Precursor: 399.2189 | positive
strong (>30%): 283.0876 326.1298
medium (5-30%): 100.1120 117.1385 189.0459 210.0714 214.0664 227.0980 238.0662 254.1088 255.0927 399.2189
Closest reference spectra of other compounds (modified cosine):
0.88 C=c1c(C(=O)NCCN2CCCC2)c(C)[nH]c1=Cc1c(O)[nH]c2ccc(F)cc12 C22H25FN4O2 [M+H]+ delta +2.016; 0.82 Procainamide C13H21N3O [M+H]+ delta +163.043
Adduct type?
[M+H]+
Proposed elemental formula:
C22H27FN4O2
Product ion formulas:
326.1298 C18H17FN3O2+, 283.0876 C16H12FN2O2+, 255.0927 C15H12FN2O+, 238.0662 C15H9FNO+, 117.1385 C6H17N2+
What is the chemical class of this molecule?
Organoheterocyclic compounds > Indoles and derivatives > Indolines
Connectivity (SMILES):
CCN(CC)CCNC(=O)c1c(C)[nH]c(C=C2C(=O)Nc3ccc(F)cc32)c1C
Title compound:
Sunitinib
Instrument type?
Orbitrap ID-X
Energy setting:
merged NCE 20/30/60
